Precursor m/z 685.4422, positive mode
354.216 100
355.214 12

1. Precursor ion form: [2M+Na]+
2. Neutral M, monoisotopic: 331.2260
3. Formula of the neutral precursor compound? C19H29N3O2
4. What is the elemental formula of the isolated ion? C38H58N6NaO4+
5. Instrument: Bruker timsTOF Pro 2
6. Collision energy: 40 eV
7. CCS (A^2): 275.9
